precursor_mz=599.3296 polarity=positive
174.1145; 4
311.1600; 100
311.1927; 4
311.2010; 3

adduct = [2M+Na]+
formula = C14H20N6O
smiles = CCn1cc(C(=O)N2CCCCC2c2n[nH]c(C)n2)cn1
instrument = Bruker timsTOF Pro 2
collision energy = 60 eV
ccs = 289.6
